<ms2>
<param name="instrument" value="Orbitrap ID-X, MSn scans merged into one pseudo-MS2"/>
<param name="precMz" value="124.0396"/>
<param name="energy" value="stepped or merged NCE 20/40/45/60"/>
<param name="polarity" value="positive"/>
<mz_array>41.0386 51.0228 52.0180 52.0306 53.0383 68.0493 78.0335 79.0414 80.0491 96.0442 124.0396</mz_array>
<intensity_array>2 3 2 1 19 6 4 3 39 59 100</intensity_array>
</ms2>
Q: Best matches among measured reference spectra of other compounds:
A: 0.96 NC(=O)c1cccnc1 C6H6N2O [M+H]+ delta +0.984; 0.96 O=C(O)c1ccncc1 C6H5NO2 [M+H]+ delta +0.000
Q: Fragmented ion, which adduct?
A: [M+H]+
Q: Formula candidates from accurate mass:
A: C6H5NO2 (+2.4 ppm)
Q: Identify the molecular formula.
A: C6H5NO2
Q: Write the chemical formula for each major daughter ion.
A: 96.0442 C5H6NO+, 80.0491 C5H6N+, 79.0414 C5H5N+, 78.0335 C5H4N+
Q: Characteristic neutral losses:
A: CO (carbon monoxide) to 96.0442; CO2 (carbon dioxide) to 80.0491; CH2O2 (formic acid (or H2O + CO)) to 78.0335
Q: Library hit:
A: nicotinic acid
Q: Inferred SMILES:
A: O=C(O)c1cccnc1
Q: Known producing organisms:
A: Homo sapiens, Angelica sinensis, Pisum sativum, among others
